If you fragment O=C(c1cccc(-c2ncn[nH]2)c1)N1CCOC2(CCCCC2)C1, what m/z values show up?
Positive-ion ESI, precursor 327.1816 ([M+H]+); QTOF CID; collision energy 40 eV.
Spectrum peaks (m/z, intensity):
Tall [>30%] at m/z 172.052 [C9H6N3O+] 144.057 [C8H6N3+].
Medium [5-30%] at m/z 95.086 [C7H11+].
Short [<5%] at m/z 216.077 [C11H10N3O2+] 158.072 117.046 67.055 [C5H7+] 190.062.
CCS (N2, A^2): 180.5
